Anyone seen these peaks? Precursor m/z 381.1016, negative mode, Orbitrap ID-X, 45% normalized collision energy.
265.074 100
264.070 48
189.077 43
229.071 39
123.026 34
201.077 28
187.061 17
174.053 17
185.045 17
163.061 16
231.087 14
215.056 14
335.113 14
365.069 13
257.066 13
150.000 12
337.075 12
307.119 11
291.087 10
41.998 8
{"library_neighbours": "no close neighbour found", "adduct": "[M-H]-", "formula": "C19H18N4O3S", "fragments": "229.071 C11H9N4O2-; 201.077 C10H9N4O-; 189.077 C9H9N4O-; 187.061 C9H7N4O-; 185.045 C9H5N4O-; 174.053 C8H6N4O-; 163.061 C7H7N4O-; 123.026 C7H7S-", "groups": "amide, lactam, thioether, benzene ring, furan, pyrazole", "smiles": "CSc1ccccc1C(=O)Nc1nn(C)c2c1C(c1ccco1)CC(=O)N2"}
